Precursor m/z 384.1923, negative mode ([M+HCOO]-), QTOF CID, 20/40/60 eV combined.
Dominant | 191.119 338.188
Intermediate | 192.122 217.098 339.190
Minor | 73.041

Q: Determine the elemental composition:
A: C20H25N3O2
Q: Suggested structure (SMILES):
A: Cc1ccc(CNC(=O)NCC(=O)NCCCc2ccccc2)cc1
